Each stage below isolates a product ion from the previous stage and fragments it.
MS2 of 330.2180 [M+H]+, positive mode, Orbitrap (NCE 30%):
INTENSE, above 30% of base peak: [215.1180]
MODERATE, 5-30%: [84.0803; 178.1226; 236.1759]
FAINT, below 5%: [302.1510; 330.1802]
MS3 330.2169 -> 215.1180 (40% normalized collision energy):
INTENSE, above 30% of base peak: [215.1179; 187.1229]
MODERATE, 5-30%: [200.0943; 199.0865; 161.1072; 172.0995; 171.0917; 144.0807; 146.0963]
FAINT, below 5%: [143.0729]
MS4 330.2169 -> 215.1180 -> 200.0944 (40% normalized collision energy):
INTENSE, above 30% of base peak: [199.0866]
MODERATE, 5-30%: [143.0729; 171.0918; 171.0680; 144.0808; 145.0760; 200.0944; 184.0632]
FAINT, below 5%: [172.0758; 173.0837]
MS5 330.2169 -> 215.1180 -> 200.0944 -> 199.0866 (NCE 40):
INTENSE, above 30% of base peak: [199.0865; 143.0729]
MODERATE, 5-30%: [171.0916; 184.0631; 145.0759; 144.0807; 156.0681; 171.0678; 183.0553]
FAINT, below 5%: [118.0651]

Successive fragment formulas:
C19H28N3O2+ -(C6H13NO)-> C13H15N2O+ -(CH3)-> C12H12N2O+ -(H)-> C12H11N2O+
Provide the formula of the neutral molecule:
C19H27N3O2
SMILES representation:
Cc1[nH]c2ccc(N(C)C)cc2c(=O)c1CN1CC(C)OC(C)C1
